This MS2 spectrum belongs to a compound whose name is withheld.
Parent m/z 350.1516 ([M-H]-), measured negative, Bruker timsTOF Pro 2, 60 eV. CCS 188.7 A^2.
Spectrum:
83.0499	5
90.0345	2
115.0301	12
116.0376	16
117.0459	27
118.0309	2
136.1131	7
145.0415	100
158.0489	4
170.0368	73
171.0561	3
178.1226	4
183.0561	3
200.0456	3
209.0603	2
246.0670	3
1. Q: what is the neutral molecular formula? C20H21N3O3
2. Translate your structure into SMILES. Cc1ccc(C2CCCCCN2C(=O)c2n[nH]c3ccccc3c2=O)o1
